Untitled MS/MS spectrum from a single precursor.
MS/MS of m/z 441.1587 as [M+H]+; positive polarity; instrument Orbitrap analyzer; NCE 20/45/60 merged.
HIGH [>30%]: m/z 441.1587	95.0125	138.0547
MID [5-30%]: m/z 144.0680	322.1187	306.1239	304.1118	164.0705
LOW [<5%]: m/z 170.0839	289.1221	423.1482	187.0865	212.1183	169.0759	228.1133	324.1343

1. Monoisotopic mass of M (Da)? 440.1518
2. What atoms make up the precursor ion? C22H25N4O4S+
3. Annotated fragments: 423.1482 C22H23N4O3S+; 306.1239 C18H16N3O2+; 304.1118 C15H18N3O2S+; 212.1183 C13H14N3+; 164.0705 C9H10NO2+; 144.0680 C9H8N2+; 138.0547 C7H8NO2+; 95.0125 C5H3O2+
4. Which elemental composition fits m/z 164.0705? C9H10NO2+
5. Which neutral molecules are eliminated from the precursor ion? H2O (water) to 423.1482
6. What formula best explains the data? C22H24N4O4S
7. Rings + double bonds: 13
8. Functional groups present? amide, sulfonamide, benzene ring, pyridine, piperazine, pyrrolidine, furan
9. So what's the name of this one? 2-[4-(FURAN-2-CARBONYL)PIPERAZIN-1-YL]-6-(PYRROLIDINE-1-SULFONYL)QUINOLINE
10. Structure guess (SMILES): c1coc(C(=O)N2CCN(c3ccc4cc(S(=O)(=O)N5CCCC5)ccc4n3)CC2)c1
